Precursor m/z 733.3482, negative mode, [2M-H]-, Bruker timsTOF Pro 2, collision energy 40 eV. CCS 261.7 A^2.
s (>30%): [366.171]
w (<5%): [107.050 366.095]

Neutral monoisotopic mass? 367.1784. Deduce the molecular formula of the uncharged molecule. C22H25NO4. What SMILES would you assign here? Cc1ccc(OC2CCN(C(=O)CCc3ccc(C(=O)O)cc3)CC2)cc1.
